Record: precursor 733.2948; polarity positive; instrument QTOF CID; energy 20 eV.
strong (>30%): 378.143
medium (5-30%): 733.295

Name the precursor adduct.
[2M+Na]+
Which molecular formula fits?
C19H21N3O4
Write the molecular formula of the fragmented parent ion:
C38H42N6NaO8+
